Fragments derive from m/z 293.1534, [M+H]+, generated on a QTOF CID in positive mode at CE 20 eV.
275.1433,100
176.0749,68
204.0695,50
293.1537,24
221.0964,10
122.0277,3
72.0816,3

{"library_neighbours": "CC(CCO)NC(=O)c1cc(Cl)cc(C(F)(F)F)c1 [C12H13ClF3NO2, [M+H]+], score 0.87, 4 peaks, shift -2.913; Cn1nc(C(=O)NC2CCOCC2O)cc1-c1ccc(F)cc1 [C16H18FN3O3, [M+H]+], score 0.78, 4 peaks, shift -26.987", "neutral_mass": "292.1457", "formula": "C12H24N2O4S", "fragments": "275.1433 C12H23N2O3S+; 204.0695 C8H14NO3S+; 176.0749 C7H14NO2S+", "smiles": "CCC(O)CNC(=O)C1CCCN(S(=O)(=O)CC)C1"}
